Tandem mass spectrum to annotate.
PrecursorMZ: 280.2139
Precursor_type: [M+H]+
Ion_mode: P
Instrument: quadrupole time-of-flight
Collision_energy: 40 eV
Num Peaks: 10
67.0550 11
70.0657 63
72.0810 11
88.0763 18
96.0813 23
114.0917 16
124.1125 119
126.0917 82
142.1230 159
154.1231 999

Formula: C14H25N5O
Groups: tertiary amine; morpholine
Smiles: CC1CN(Cc2nnnn2C(C)(C)C)CC2(CCC2)O1
